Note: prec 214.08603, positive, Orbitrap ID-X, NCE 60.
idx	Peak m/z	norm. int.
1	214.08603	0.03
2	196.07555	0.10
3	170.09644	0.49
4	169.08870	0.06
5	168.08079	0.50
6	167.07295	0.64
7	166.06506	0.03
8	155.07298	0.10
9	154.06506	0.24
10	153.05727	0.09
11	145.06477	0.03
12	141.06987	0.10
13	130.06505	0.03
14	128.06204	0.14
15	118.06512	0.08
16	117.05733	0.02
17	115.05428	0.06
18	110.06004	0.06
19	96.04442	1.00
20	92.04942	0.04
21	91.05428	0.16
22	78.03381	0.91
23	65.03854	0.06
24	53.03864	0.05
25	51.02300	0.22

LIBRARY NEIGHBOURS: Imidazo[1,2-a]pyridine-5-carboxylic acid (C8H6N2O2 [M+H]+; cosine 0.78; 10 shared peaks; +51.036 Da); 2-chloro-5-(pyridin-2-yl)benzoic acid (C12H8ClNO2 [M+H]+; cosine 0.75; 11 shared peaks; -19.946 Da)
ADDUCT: [M+H]+
FORMULA: C13H11NO2
FRAGMENTS: 170.09644 C12H12N+, 168.08079 C12H10N+, 167.07295 C12H9N+, 154.06506 C11H8N+, 78.03381 C5H4N+
GROUPS: carboxylic acid, benzene ring, pyridine
SMILES: Cc1c(C(=O)O)cccc1-c1ccccn1
